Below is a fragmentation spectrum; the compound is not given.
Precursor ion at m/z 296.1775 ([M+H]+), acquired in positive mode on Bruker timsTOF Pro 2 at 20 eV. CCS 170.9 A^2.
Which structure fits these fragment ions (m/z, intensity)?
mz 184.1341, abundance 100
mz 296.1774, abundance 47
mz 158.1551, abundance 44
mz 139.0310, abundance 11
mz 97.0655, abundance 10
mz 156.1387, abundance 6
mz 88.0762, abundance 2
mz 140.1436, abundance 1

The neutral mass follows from [M+H]+ as 296.1775 - 1.0073 = 295.1702 Da.
formula_candidates=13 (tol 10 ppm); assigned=C15H22FN3O2; error=+2.1 ppm; rdbe=6
Assigned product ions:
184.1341 C10H18NO2+, loss of C5H5FN2
158.1551 C9H20NO+, loss of C6H3FN2O
156.1387 C9H18NO+, loss of C6H5FN2O
139.0310 C6H4FN2O+, loss of C9H19NO
97.0655 C6H9O+, loss of C9H14FN3O
In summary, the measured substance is CCCN(CC1CCCCO1)C(=O)Nc1ccncc1F, of composition C15H22FN3O2.
